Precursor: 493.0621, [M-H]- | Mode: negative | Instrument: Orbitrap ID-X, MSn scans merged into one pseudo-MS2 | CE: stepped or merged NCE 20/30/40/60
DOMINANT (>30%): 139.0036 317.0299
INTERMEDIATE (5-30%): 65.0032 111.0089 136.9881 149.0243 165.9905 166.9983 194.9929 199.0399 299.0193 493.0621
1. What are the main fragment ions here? 317.0299 C15H9O8-, 299.0193 C15H7O7-, 149.0243 C8H5O3-, 139.0036 C6H3O4-, 136.9881 C6HO4-, 111.0089 C5H3O3-, 65.0032 C4HO-
2. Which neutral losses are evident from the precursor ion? C6H8O6 (an anhydro-hexuronic acid) to 317.0299
3. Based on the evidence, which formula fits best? C21H18O14
4. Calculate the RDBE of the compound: 13
5. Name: Hibifolin
6. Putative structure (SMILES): O=C(O)C1OC(Oc2c(O)cc(O)c3c(=O)c(O)c(-c4ccc(O)c(O)c4)oc23)C(O)C(O)C1O
7. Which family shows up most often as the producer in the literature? Malvaceae
